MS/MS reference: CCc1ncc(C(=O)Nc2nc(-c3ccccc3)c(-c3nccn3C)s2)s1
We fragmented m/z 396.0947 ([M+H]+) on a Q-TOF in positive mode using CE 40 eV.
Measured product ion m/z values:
99.014	62	C4H5NS+
112.022	344	C5H6NS+
114.038	719	C5H8NS+
140.017	463	C6H6NOS+
215.062	46
230.076	71
255.070	119	C13H11N4S+
256.077	65
257.084	151	C13H13N4S+
258.070	62
283.066	999	C14H11N4OS+
285.063	76
341.053	47
353.090	31
396.095	401	C19H18N5OS2+
CCS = 199.1
